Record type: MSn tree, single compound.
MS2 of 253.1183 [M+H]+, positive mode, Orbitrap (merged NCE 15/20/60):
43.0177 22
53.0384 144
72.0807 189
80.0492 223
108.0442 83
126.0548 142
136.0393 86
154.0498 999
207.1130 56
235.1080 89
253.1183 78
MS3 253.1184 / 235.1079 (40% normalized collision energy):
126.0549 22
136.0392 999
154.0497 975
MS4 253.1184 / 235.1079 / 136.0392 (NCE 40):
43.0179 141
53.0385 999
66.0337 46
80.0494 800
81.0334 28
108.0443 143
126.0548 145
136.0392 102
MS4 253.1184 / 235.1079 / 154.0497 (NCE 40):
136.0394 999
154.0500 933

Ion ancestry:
C12H17N2O4+, minus H2O gives C12H15N2O3+, minus C5H9NO gives C7H6NO2+
Give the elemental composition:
C12H16N2O4
Structure, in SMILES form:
CCCN(CC(=O)O)C(=O)c1ccc(C)[nH]c1=O
